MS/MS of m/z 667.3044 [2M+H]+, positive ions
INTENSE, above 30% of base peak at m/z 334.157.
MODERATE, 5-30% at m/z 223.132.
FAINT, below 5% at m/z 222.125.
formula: C17H20FN3O3
fragments: 334.157 C17H21FN3O3+
groups: ester, methoxy, benzene ring, aryl fluoride
smiles: COC(=O)C1CCc2nnc(C(C)Oc3ccccc3F)n2CC1
instrument: Bruker timsTOF Pro 2
collision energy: 40 eV
ccs: 262.9
